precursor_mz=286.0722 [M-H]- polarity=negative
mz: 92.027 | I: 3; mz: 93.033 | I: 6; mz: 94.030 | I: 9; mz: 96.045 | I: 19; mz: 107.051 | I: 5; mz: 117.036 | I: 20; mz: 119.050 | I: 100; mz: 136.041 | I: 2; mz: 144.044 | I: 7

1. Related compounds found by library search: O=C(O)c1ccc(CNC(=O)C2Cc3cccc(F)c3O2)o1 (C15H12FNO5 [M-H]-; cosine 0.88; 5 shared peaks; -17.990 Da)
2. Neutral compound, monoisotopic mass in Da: 287.0794
3. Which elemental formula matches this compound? C15H13NO5
4. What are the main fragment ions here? 119.050 C8H7O-, 117.036 C8H5O-, 96.045 C5H6NO-
5. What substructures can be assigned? carboxylic acid; amide; benzene ring; furan
6. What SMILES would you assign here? c1ccc2c(c1)OC(C(=O)NCc1ccc(C(=O)O)o1)C2
7. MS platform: Bruker timsTOF Pro 2
8. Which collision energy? 60 eV
9. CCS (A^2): 176.7
